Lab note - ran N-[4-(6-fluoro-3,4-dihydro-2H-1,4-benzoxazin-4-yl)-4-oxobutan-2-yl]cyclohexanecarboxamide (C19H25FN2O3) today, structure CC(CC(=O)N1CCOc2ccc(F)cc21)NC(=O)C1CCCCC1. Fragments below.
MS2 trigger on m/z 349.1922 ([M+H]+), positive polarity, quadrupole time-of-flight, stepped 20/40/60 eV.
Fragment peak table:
Big peaks, > 30 %: m/z 196.134
Mid-size peaks, 5–30 %: m/z 83.085 86.060 111.081 128.107 154.123
Small peaks, ≤ 5 %: m/z 69.034
